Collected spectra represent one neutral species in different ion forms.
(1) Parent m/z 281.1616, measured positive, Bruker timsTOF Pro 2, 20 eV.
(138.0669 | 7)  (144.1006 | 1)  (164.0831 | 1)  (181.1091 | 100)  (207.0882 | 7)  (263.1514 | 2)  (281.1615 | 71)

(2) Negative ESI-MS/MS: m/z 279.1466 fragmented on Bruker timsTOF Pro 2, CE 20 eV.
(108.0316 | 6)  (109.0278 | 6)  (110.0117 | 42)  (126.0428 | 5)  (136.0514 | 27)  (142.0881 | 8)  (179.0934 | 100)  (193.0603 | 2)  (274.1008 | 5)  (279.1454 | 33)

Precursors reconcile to 280.1543 from 281.1616 as [M+H]+; 280.1539 from 279.1466 as [M-H]-.
Formula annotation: C13H20N4O3. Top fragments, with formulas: from the [M+H]+ precursor, 207.0882 C9H11N4O2+; 181.1091 C8H13N4O+; 138.0669 C6H8N3O+. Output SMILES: O=C(C(O)C(C)C)N1CCN(c2ccc(=O)[nH]n2)CC1.
